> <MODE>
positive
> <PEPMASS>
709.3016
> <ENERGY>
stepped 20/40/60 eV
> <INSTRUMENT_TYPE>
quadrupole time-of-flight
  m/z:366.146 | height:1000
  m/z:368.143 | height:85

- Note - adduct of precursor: [2M+Na]+
- Monoisotopic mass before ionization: 343.1566
- Which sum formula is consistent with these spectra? C15H25N3O4S
- How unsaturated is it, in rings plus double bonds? 5
